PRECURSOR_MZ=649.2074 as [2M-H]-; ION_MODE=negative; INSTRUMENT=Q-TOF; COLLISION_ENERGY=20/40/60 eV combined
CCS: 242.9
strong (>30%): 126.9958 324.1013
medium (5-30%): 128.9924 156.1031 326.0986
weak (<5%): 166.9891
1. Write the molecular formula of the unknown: C16H20ClNO4
2. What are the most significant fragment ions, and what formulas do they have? 324.1013 C16H19ClNO4-; 156.1031 C8H14NO2-; 126.9958 C6H4ClO-
3. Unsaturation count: 7
4. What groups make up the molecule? carboxylic acid, amide, benzene ring, piperidine, aryl chloride
5. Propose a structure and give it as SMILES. O=C(O)CCC1CCCN(C(=O)COc2ccccc2Cl)C1
